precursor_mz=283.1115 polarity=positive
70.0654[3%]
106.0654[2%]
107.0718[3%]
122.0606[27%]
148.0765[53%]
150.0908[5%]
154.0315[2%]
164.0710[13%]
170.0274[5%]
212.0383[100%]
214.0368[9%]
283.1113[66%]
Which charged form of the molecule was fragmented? [M+H]+. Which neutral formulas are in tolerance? C13H18N2O3S (+1.5 ppm), C12H20ClFO4 (+2.9 ppm), C8H19ClN6OS (+4.5 ppm), C12H23ClO3S (-5.0 ppm), C10H17ClF2N4O (-5.9 ppm); 31 CHNOPSFCl formulas within 10 ppm. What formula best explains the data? C13H18N2O3S. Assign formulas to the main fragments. 212.0383 C9H10NO3S+; 170.0274 C7H8NO2S+; 150.0908 C9H12NO+; 148.0765 C9H10NO+. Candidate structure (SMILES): CC(=O)N(C)c1ccc(S(=O)(=O)NC2(C)CC2)cc1. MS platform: Bruker timsTOF Pro 2. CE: 20 eV. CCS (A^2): 170.9.
